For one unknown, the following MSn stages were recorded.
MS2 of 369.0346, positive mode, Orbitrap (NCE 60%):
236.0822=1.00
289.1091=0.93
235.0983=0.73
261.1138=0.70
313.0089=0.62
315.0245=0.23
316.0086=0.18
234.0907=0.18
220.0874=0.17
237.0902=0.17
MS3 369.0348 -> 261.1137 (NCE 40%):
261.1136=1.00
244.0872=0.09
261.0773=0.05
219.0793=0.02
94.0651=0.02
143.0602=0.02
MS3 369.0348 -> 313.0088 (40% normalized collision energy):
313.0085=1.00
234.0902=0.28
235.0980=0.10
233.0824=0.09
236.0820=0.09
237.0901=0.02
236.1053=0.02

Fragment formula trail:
C17H14BrN4O+ -(CHBrO)-> C16H13N4+
C17H14BrN4O+ -(C3H4O)-> C14H10BrN4+
adduct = [M+H]+
formula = C17H13BrN4O
class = Benzodiazines
np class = Alkaloids > Anthranilic acid alkaloids
smiles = c1ccc(Nc2ncnc3ccc(NC(=O)C=C)cc23)cc1Br
reported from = Homo sapiens
